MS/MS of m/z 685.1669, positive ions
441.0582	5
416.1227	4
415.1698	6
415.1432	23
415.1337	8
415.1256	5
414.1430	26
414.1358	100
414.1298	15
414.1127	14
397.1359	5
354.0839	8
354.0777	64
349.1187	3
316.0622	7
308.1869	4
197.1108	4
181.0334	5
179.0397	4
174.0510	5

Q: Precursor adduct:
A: [2M+Na]+
Q: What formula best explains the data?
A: C17H17NO4S
Q: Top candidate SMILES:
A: COc1ccc(N(Cc2cccs2)C(=O)C2CC2C(=O)O)cc1
Q: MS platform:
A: Bruker timsTOF Pro 2
Q: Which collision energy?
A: 20/40/60 eV combined
